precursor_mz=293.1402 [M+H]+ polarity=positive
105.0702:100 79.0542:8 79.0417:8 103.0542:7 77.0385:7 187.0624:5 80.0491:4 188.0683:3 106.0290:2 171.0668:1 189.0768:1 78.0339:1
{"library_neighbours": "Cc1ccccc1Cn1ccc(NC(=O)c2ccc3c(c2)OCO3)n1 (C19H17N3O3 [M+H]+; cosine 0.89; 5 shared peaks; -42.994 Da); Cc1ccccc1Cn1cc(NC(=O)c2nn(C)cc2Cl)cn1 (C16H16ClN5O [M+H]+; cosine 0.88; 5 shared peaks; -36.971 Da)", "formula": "C17H16N4O", "fragments": "105.0702 C8H9+, 79.0542 C6H7+, 79.0417 C5H5N+", "smiles": "Cc1ccc(Cn2nccc2NC(=O)c2cccnc2)cc1", "instrument": "Bruker timsTOF Pro 2", "collision_energy": "40 eV", "ccs": "172.3"}
